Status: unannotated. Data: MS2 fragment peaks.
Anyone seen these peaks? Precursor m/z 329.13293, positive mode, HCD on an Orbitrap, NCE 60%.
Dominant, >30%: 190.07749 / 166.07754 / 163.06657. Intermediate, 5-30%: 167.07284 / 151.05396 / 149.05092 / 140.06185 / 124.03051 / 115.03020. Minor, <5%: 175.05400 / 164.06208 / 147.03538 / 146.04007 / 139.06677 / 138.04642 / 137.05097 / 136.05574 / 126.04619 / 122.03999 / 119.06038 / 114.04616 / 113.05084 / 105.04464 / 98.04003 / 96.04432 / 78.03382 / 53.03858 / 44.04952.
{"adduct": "[M+H]+", "formula": "C16H14F2N6", "smiles": "Fc1cnc(N2CCN(c3ncnc4ccc(F)cc34)CC2)nc1"}
